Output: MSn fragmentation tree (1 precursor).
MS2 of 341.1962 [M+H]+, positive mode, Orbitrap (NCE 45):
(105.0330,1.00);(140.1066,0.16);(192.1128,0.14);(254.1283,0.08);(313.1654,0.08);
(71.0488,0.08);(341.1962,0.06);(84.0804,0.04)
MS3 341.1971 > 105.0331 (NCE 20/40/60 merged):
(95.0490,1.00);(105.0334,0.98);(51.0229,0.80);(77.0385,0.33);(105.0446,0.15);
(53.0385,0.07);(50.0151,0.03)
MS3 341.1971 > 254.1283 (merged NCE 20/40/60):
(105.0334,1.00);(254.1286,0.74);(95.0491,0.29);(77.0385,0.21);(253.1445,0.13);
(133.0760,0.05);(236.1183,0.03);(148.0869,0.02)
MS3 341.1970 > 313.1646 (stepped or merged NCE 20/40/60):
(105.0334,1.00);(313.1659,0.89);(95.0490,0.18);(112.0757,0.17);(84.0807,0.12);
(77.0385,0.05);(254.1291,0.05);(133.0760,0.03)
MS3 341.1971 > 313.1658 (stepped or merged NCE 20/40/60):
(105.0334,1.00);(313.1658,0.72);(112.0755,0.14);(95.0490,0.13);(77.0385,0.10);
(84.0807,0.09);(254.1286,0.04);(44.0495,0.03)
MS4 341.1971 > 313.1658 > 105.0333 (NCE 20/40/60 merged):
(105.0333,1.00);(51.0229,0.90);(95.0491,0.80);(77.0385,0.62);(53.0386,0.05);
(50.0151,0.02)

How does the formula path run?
C19H25N4O2+ -(C12H20N4O)-> C7H5O+
C19H25N4O2+ -(C4H9NO)-> C15H16N3O+
C19H25N4O2+ -(C2H4)-> C17H21N4O2+ -(C10H16N4O)-> C7H5O+
formula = C19H24N4O2
smiles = O=C(Nc1cn[nH]c1C1CCCN(C2CCOC2)C1)c1ccccc1
